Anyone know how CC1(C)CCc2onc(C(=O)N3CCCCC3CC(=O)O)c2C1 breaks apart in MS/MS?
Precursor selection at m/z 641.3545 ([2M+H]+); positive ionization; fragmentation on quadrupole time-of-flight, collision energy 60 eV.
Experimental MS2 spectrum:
strong (>30%): 261.1602 [C15H21N2O2+]
medium (5-30%): 178.0881 [C10H12NO2+] 233.1652 [C14H21N2O+] 303.1701 [C17H23N2O3+] 321.1815 [C17H25N2O4+]
weak (<5%): 150.0937
Ion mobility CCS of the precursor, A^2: 242.6
